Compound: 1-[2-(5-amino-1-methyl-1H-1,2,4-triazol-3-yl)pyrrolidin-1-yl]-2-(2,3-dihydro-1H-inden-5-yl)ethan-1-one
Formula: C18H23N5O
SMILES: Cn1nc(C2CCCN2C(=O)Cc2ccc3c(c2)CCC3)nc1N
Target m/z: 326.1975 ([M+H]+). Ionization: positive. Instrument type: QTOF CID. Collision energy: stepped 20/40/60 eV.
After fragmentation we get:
326.199 = 100 (C18H24N5O+)
168.125 = 49 (C7H14N5+)
151.098 = 55 (C7H11N4+)
139.098 = 3 (C6H11N4+)
131.086 = 27 (C10H11+)
116.062 = 4 (C9H8+)
115.055 = 2 (C9H7+)
111.067 = 3 (C4H7N4+)
99.067 = 20 (C3H7N4+)
95.061 = 5
91.055 = 6 (C7H7+)
78.034 = 2 (C5H4N+)
CCS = 184.0
